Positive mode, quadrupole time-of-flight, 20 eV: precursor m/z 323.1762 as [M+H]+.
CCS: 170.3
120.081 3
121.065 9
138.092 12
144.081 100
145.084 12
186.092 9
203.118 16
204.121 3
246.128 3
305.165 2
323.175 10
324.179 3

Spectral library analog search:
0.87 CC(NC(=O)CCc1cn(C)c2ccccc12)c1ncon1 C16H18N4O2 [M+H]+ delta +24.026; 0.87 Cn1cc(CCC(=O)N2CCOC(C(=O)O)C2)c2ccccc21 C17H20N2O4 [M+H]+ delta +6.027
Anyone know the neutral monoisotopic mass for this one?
322.1681
What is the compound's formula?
C20H22N2O2
Assigned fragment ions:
203.118 C12H15N2O+, 144.081 C10H10N+, 138.092 C8H12NO+
Assigned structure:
Cn1cc(CCC(=O)NC(CO)c2ccccc2)c2ccccc21
